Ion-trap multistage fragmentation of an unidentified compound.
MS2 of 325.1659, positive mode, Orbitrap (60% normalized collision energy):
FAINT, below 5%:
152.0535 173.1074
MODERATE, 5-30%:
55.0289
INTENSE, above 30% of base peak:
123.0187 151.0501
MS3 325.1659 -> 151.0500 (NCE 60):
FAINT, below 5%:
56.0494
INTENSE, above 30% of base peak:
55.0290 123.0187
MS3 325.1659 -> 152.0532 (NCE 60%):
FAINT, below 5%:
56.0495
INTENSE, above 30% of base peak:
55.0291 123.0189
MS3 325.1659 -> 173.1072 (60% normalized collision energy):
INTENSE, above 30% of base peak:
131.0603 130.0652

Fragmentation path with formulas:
C18H21N4O2+ -(C11H14N2)-> C7H7N2O2+
C18H21N4O2+ -(C7H8N2O2)-> C11H13N2+
Adduct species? [M+H]+. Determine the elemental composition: C18H20N4O2. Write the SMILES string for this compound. O=C(c1cnn2c1OCCC2)N1CCN(C2CC2)c2ccccc21.
